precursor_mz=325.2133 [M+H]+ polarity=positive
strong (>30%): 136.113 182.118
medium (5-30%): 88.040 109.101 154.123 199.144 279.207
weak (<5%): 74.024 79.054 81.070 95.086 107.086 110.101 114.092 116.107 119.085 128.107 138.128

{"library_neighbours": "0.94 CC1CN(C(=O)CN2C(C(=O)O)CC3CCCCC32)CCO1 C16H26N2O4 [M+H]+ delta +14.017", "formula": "C17H28N2O4", "fragments": "279.207 C16H27N2O2+, 182.118 C10H16NO2+, 154.123 C9H16NO+, 136.113 C9H14N+, 109.101 C8H13+", "neutral_losses": "CH2O2 (formic acid (or H2O + CO)) to 279.207", "smiles": "CC1CN(C(=O)CN2C(C(=O)O)CC3CCCCC32)CC(C)O1", "instrument": "Bruker timsTOF Pro 2", "collision_energy": "40 eV", "ccs": "181.4"}
